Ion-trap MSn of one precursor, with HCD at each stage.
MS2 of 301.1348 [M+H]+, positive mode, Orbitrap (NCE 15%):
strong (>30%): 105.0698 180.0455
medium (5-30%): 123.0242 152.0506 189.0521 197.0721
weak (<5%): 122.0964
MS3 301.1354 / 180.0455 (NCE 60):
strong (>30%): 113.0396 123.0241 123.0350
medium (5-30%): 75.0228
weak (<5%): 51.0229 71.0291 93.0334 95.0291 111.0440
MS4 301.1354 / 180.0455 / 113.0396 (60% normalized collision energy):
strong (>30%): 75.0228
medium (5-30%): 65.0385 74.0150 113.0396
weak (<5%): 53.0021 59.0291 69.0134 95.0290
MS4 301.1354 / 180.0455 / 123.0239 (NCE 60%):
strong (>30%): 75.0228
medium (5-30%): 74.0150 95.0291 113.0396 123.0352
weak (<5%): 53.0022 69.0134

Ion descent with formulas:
C17H18FN2O2+, minus C8H11N gives C9H7FNO2+, minus C2H3NO gives C7H4FO+
Question: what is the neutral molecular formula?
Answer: C17H17FN2O2
Question: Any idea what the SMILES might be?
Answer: CC(NC(=O)CNC(=O)c1cccc(F)c1)c1ccccc1
